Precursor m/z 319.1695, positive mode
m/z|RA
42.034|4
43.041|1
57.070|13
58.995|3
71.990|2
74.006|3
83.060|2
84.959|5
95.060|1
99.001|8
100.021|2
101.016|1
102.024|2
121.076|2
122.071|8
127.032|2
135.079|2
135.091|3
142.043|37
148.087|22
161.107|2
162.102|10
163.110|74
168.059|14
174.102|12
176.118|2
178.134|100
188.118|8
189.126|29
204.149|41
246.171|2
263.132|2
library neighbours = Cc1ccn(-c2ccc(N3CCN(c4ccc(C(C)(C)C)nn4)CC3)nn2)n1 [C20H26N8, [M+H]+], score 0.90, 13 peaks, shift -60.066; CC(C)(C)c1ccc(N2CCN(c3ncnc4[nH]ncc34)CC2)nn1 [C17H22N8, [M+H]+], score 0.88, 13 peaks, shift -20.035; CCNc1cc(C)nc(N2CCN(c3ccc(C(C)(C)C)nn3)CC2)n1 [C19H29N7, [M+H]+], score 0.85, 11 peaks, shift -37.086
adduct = [M+H]+
candidate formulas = C22H22O2 (+0.8 ppm), C15H22N6S (-1.4 ppm), C17H25F3S (-2.1 ppm); 17 CHNOPSFCl formulas within 5 ppm
formula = C15H22N6S
fragments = 204.149 C12H18N3+, 189.126 C11H15N3+, 178.134 C10H16N3+, 163.110 C9H13N3+, 142.043 C5H8N3S+
rdbe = 8
smiles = Cc1nnc(N2CCN(c3ccc(C(C)(C)C)nn3)CC2)s1
instrument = Orbitrap ID-X
collision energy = NCE 60%
